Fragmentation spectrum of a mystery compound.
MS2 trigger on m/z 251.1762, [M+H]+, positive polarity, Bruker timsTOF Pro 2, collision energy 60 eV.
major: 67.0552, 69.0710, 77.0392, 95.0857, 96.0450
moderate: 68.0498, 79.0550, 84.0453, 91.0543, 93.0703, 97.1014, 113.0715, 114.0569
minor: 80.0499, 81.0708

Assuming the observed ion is [M+H]+, M is 251.1762 - 1.0073 = 250.1689 Da.
10 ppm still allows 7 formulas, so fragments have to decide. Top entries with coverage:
C7H22N8S +0.4 ppm, 70%
C11H23FN2O3 -1.4 ppm, 53%
C14H22N2O2 +3.2 ppm, 100%
C7H19FN8O +9.3 ppm, 67%
Since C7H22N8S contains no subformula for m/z 84.0453, and C14H22N2O2 yields C4H6NO+, the latter is preferred.
The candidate C14H22N2O2 wins on explained fragment intensity; error +3.2 ppm, RDBE 5.
The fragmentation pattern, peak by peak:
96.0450 C5H6NO+, loss of C9H17NO
95.0857 C7H11+, loss of C7H12N2O2
77.0392 C6H5+, loss of C8H18N2O2
69.0710 C5H9+, loss of C9H14N2O2
67.0552 C5H7+, loss of C9H16N2O2
Fragment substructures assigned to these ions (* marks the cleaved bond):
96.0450 *Cc1nocc1C
95.0857 *C1CCCCC1C
69.0710 *CCCC(*)C
67.0552 *CCCC(*)C
Correct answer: Cc1conc1CNC(=O)CC1CCCCC1C with formula C14H22N2O2
